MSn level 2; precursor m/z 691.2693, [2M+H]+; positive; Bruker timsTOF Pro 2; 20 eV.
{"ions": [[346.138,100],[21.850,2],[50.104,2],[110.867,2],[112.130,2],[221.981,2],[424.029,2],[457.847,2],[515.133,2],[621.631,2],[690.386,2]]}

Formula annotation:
C15H18F3N3O3
Top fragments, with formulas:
346.138 C15H19F3N3O3+
